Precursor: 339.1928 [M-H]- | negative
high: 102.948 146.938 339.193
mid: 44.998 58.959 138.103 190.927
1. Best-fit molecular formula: C18H24N6O
2. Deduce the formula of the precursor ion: C18H23N6O-
3. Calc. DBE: 10
4. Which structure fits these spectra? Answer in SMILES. Cc1cccc(Nc2nc(NC3CCCCC3N)ncc2C(N)=O)c1
5. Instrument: Orbitrap ID-X, MSn scans merged into one pseudo-MS2
6. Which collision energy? merged NCE 20/40/45/60
